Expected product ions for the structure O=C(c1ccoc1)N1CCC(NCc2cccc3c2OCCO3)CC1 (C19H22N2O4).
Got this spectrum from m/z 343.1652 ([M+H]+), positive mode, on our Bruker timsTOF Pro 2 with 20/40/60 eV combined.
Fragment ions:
77.039:96[C6H5+] 91.055:43[C7H7+] 93.070:31[C7H9+] 103.055:44[C8H7+] 105.034:58[C7H5O+] 121.065:27[C8H9O+] 149.060:999[C9H9O2+] 243.066:29 343.166:81[C19H23N2O4+]
